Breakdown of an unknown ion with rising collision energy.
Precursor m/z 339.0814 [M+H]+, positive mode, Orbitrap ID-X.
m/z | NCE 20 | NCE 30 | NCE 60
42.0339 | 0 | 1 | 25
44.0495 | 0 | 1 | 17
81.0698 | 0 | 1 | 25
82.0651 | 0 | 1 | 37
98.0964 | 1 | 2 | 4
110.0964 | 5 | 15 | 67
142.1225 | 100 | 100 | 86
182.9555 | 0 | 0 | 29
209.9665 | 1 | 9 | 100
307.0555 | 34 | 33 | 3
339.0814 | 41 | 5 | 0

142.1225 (C8H16NO+) rules the low-energy spectrum, and 209.9665 (C7H5BrN3+) rules the high-energy one.
Which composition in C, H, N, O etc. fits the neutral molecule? C14H19BrN4O. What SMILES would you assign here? COCC1(CNc2ncc(Br)cc2C#N)CCNCC1.
